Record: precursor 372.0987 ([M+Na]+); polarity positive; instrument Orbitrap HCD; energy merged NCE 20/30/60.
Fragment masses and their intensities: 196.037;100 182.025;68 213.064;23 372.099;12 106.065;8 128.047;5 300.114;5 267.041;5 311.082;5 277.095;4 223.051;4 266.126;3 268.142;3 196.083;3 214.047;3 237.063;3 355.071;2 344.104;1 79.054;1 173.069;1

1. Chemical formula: C16H19N3O4S
2. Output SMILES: C(N)(C(=O)NC1C(=O)N2C1SC(C)(C)C2C(=O)O)c1ccccc1
3. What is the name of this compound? Ampicillin
4. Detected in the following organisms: Streptomyces niveus, Streptomyces koyangensis, among others
